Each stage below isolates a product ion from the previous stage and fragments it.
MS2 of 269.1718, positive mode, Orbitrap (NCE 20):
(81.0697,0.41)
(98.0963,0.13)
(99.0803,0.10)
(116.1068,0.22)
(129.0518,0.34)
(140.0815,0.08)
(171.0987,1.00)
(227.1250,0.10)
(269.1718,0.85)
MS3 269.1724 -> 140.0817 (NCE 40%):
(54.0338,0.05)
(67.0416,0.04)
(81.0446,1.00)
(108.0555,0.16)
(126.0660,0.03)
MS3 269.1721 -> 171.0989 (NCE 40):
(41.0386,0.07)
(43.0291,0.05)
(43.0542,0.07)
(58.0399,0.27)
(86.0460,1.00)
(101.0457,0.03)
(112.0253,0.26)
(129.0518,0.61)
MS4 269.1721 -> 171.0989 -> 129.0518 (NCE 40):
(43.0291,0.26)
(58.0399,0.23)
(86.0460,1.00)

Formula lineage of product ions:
C11H21N6O2+ -(C6H10O)-> C5H11N6O+ -(C3H6)-> C2H5N6O+
In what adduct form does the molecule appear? [M+H]+. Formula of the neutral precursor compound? C11H20N6O2. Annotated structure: CCC1OCCC1NC(=O)Nc1nnn(C(C)C)n1.
